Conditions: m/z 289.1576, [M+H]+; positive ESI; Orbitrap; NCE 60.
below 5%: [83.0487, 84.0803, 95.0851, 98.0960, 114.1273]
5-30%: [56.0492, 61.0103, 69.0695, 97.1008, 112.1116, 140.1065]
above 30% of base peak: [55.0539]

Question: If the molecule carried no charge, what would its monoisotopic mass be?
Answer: 288.1508
Question: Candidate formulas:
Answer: C16H20F4 (+0.7 ppm), C13H24N2O3S (-1.5 ppm), C14H17FN6 (+1.6 ppm), C10H22F2N2O5 (+2.2 ppm); 10 CHNOPSFCl formulas within 5 ppm
Question: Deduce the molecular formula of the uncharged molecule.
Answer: C13H24N2O3S
Question: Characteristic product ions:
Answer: 84.0803 = tetrahydropyridinium (piperidine type)
Question: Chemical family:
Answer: Carboxylic acids and derivatives
Question: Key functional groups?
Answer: carboxylic acid; urea; thioether; piperidine
Question: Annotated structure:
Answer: CSCCC(NC(=O)N1CC(C)CC(C)C1)C(=O)O
